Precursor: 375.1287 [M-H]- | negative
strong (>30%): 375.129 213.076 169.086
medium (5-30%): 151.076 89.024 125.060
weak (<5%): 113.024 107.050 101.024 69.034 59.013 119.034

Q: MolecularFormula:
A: C16H24O10
Q: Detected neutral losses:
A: C6H10O5 (an anhydrohexose) to 213.076
Q: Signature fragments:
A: 113.024 = hexuronic-acid or hexose ring fragment, 59.013 = acetate or sugar cross-ring ion
Q: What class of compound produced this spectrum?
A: Prenol lipids / Terpene glycosides
Q: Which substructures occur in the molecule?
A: carboxylic acid, alcohol, glycoside
Q: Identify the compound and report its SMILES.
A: CC1C(O)CC2C(C(=O)O)=COC(OC3OC(CO)C(O)C(O)C3O)C21
Q: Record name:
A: 8-Epiloganic acid
Q: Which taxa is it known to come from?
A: Strychnos lucida, Strychnos nux-vomica, Strychnos axillaris and 62 more
Q: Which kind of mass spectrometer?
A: Orbitrap ID-X
Q: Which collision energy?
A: NCE 20
